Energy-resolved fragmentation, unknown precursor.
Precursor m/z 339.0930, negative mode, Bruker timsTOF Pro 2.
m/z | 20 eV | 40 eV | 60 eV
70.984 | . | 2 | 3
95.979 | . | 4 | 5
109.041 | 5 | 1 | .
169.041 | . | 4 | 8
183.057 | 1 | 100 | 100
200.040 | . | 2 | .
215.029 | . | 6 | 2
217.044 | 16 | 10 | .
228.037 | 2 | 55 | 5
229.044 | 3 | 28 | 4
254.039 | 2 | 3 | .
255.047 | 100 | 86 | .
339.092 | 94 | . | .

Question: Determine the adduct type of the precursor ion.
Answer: [M-H]-
Question: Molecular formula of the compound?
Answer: C17H16N4O2S
Question: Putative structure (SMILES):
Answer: c1(SCc2nnc(C3CC3)o2)nc(=O)c(C)c(-c2ccccc2)[nH]1
